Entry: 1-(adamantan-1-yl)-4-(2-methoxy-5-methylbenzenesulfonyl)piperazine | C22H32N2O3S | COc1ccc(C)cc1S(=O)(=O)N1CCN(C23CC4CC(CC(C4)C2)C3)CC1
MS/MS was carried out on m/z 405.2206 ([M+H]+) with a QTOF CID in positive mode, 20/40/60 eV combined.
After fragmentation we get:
**Strong (>30%)** 135.1174 [C10H15+], 405.2213 [C22H33N2O3S+]
**Medium (5-30%)** 79.0543 [C6H7+], 93.0701 [C7H9+], 107.0858 [C8H11+]
**Weak (<5%)** 77.0386 [C6H5+], 81.0699 [C6H9+], 83.0605 [C4H7N2+], 91.0546 [C7H7+], 269.0955 [C12H17N2O3S+]
CCS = 197.9
